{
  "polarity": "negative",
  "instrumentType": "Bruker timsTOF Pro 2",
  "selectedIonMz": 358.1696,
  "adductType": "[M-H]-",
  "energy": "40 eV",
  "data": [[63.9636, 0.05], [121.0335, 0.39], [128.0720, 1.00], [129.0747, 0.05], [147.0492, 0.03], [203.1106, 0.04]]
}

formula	C17H29NO5S
fragments	203.1106 C10H19O2S-; 128.0720 C6H10NO2-; 121.0335 C4H9O2S-; 63.9636 O2S-
rdbe	4
groups	carboxylic acid, amide, sulfone, pyrrolidine
name	1-[2-(cyclohexanesulfonyl)-3-methylbutanoyl]-3-methylpyrrolidine-3-carboxylic acid
smiles	CC(C)C(C(=O)N1CCC(C)(C(=O)O)C1)S(=O)(=O)C1CCCCC1
